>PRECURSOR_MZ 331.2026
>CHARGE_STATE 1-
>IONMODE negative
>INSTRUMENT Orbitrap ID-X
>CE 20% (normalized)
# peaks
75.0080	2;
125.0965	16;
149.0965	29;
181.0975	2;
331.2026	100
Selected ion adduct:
[M-H]-
Candidate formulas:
C19H28N2O3 (-0.4 ppm), C9H26F2N8O3 (+0.9 ppm), C14H29ClN6O (+2.2 ppm), C12H28N8OS (-2.4 ppm), C12H25FN8O2 (+4.3 ppm); 10 CHNOPSFCl formulas within 5 ppm
Assigned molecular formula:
C19H28N2O3
Which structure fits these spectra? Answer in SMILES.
N(NC(=O)COc1ccc(C(C)(C)C)cc1)C(=O)C1CCCCC1
